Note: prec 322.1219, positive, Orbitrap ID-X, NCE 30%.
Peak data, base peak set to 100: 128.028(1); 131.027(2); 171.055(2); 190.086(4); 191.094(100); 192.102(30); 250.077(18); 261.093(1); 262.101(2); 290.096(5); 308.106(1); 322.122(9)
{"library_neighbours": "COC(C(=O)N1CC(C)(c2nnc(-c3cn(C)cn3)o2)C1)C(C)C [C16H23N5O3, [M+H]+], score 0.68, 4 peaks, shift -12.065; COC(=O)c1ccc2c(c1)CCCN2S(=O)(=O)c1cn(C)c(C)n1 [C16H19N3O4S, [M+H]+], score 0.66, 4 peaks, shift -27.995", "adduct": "[M+H]+", "neutral_mass": "321.1147", "candidate_formulas": "C15H19N3O3S (-0.3 ppm), C13H21F2N3S2 (+0.4 ppm), C13H13F2N7O (-1.1 ppm), C23H15NO (-2.3 ppm), C16H12FN7 (+2.5 ppm); 26 CHNOPSFCl formulas within 5 ppm", "formula": "C15H19N3O3S", "precursor_ion": "C15H20N3O3S+", "fragments": "290.096 C14H16N3O2S+, 192.102 C11H14NO2+, 191.094 C11H13NO2+", "smiles": "COCc1nsc(N2CCc3cc(OC)c(OC)cc3C2)n1"}
